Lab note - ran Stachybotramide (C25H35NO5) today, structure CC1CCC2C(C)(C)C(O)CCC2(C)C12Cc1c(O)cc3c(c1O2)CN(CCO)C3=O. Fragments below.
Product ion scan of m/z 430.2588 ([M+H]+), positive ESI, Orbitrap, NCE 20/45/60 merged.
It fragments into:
m/z (Th)	RA
430.2589	999
222.0763	568
260.0917	210
204.0657	163
412.2484	160
205.0736	102
262.1073	76
95.0855	70
178.0502	68
187.0755	59
191.0578	50
274.1076	49
